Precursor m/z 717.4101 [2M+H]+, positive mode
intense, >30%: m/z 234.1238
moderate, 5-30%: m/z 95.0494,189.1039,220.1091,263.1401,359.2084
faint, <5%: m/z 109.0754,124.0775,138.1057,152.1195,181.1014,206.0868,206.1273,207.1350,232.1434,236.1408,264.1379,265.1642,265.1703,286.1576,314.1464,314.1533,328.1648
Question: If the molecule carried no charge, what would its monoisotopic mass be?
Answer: 358.2005
Question: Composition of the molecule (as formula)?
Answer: C19H26N4O3
Question: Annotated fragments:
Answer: 359.2084 C19H27N4O3+; 263.1401 C14H19N2O3+; 234.1238 C12H16N3O2+; 189.1039 C11H13N2O+; 95.0494 C6H7O+
Question: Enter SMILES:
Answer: c1(C)ccoc1CN(C)C(=O)C1CC(=O)N(CC)C1c1cnn(C)c1C
Question: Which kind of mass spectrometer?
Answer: Bruker timsTOF Pro 2
Question: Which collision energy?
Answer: 40 eV
Question: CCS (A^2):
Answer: 274.8
